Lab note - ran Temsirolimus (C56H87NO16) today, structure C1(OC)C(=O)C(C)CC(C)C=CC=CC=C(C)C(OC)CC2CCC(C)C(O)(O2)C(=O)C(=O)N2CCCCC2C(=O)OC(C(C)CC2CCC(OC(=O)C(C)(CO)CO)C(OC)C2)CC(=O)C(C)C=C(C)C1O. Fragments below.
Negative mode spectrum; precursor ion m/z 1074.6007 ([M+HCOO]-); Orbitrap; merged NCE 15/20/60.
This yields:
167.0582 999
437.2532 541
590.3323 388
1028.5909 345 C56H86NO16-
168.0660 336
101.0603 310 C5H9O2-
85.0291 308 C4H5O2-
261.1850 268
69.0342 259 C4H5O-
97.0654 204
546.3426 114
121.0655 113
128.0710 105
